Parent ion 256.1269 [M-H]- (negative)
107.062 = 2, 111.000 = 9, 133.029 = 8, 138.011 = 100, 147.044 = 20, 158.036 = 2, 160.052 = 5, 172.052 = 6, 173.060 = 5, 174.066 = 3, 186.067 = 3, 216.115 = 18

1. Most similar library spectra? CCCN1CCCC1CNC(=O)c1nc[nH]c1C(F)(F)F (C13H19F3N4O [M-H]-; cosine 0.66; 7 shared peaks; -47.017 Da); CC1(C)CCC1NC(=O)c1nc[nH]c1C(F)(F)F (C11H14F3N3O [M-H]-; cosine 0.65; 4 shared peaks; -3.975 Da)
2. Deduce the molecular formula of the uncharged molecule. C12H17F2N3O
3. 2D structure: O=C(c1c[nH]nc1C(F)F)N1CCCCCCC1
4. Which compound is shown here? 1-[3-(difluoromethyl)-1H-pyrazole-4-carbonyl]azocane
5. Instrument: Bruker timsTOF Pro 2
6. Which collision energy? 40 eV
7. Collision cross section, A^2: 157.4
